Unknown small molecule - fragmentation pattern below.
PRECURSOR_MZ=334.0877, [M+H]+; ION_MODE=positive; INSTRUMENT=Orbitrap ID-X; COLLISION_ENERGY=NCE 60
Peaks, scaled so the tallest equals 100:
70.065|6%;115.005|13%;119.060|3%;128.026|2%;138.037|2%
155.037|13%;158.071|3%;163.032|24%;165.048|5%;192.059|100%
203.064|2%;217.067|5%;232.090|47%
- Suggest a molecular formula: C15H16ClN5S
- Write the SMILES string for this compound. Cc1sc2ncnc(N3CC(Cn4cc(Cl)cn4)C3)c2c1C
